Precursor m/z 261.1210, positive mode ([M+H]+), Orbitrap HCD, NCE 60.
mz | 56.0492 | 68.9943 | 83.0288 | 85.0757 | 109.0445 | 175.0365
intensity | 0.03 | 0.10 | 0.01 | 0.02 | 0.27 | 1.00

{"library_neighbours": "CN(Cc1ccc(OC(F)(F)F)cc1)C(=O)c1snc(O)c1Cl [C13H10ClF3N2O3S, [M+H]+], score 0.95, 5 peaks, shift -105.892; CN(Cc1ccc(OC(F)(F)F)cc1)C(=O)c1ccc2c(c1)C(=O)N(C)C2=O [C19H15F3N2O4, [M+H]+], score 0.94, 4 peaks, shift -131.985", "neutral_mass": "260.1136", "formula": "C12H15F3N2O", "fragments": "175.0365 C8H6F3O+; 68.9943 CF3+; 56.0492 C3H6N+", "groups": "secondary amine, tertiary amine, benzene ring, piperazine, trifluoromethyl", "smiles": "FC(F)(F)Oc1ccc(CN2CCNCC2)cc1"}
